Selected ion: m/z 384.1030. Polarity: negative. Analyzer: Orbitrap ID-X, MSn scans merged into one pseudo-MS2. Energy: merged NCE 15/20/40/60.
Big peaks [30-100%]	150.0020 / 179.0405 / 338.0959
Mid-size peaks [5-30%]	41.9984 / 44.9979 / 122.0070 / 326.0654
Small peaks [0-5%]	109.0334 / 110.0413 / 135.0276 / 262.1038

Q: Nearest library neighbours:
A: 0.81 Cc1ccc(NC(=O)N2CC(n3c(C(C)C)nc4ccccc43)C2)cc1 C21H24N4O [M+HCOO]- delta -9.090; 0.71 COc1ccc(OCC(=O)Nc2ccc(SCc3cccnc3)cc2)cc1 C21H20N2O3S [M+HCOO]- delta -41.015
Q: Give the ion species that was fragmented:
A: [M+HCOO]-
Q: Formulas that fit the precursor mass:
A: C26H13N (0.0 ppm), C18H17N3O2S (+1.9 ppm), C23H14FNO (-3.4 ppm); 38 CHNOPSFCl formulas within 5 ppm
Q: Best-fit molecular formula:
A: C18H17N3O2S
Q: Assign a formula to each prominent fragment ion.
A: 338.0959 C18H16N3O2S-; 179.0405 C9H9NOS-; 150.0020 C7H4NOS-; 122.0070 C6H4NS-; 41.9984 CNO-
Q: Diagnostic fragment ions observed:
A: 41.9984 = cyanate
Q: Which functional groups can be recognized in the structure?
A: amide, thioether, benzene ring
Q: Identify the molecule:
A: N-(4-{[(5-PHENYL-1,3,4-OXADIAZOL-2-YL)METHYL]SULFANYL}PHENYL)PROPANAMIDE
Q: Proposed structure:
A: CCC(=O)Nc1ccc(SCc2nnc(-c3ccccc3)o2)cc1
